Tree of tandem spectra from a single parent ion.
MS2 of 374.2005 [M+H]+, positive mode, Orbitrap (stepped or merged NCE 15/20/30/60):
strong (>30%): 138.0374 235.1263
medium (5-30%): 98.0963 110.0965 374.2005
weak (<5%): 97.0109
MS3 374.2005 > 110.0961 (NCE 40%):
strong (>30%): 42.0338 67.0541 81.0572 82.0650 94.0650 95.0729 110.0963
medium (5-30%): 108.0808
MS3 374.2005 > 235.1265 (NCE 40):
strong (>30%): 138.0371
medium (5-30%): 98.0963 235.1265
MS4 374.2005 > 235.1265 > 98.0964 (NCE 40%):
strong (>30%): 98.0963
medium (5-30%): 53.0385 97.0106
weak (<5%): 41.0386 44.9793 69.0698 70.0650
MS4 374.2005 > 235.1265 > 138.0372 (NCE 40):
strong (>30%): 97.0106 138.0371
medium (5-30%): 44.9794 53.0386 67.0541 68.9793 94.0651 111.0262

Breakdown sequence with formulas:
C19H28N5OS+ -(C12H16N4OS)-> C7H12N+
C19H28N5OS+ -(C6H9N3O)-> C13H19N2S+ -(C7H7NS)-> C6H12N+
C19H28N5OS+ -(C6H9N3O)-> C13H19N2S+ -(C6H11N)-> C7H8NS+
{"formula": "C19H27N5OS", "smiles": "COc1nccnc1N(C)CC1CCN(Cc2nc3c(s2)CCC3)CC1"}
